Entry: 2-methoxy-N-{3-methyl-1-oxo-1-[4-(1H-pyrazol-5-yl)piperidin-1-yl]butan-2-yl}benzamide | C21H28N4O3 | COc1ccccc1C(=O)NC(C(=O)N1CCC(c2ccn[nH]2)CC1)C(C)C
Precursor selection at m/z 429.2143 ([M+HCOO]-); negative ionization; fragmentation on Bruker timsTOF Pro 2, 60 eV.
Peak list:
{"MZ": [150.104, 131.039, 119.051, 118.029, 111.019, 96.046, 174.093, 157.105],
 "height": [100, 18, 16, 11, 9, 9, 6, 5]}
CCS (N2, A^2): 198.3
